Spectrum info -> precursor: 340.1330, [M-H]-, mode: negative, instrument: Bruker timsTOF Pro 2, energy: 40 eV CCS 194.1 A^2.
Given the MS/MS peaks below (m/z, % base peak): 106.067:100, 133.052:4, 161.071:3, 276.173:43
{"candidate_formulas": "C10H24ClN7O2S (+0.6 ppm), C15H23N3O4S (-1.9 ppm), C21H18F3N (+3.3 ppm), C13H22F3N3O2S (+5.3 ppm), C10H20F5N3O4 (+8.4 ppm); 54 CHNOPSFCl formulas within 10 ppm", "formula": "C15H23N3O4S", "groups": "amide; tertiary amine; sulfonamide; benzene ring; morpholine", "smiles": "CNS(=O)(=O)c1ccc(C(=O)NCCN2CCOC(C)C2)cc1"}
